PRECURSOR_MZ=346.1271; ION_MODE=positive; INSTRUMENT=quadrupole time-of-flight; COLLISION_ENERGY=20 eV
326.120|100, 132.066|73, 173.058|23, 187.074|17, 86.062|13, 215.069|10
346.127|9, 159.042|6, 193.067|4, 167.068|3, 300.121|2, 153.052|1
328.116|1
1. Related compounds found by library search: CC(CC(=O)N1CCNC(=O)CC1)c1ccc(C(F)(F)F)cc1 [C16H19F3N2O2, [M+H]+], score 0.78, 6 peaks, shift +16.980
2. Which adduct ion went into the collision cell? [M+H]+
3. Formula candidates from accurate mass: C19H20FNO2S (-0.2 ppm), C8H21Cl2N9O2 (+0.9 ppm), C16H18F3NO4 (+3.0 ppm), C12H17F2N7OS (+4.3 ppm); 67 CHNOPSFCl formulas within 10 ppm
4. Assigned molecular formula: C16H18F3NO4
5. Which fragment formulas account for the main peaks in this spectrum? 326.120 C16H18F2NO4+, 173.058 C9H8F3+, 132.066 C5H10NO3+
6. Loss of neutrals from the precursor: FH (hydrogen fluoride) to 326.120
7. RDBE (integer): 7
8. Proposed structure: CC(CC(=O)N1CCOCC1C(=O)O)c1ccccc1C(F)(F)F
